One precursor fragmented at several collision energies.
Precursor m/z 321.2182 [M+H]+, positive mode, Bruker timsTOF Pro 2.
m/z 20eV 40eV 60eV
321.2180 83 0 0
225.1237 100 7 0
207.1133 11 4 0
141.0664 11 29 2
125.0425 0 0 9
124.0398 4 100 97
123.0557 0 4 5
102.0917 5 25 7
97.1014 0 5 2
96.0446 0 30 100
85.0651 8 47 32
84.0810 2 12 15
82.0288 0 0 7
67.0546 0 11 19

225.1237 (C11H17N2O3+) rules the low-energy spectrum, and 96.0446 (C5H6NO+) rules the high-energy one.
Major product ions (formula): 225.1237 C11H17N2O3+, 207.1133 C11H15N2O2+, 141.0664 C6H9N2O2+, 124.0398 C6H6NO2+, 102.0917 C5H12NO+, 96.0446 C5H6NO+, 85.0651 C5H9O+, 84.0810 C5H10N+. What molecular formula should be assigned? C18H28N2O3. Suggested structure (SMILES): Cc1cc(CC(=O)N(CC2CCCO2)C2CCC(C)CC2)no1.
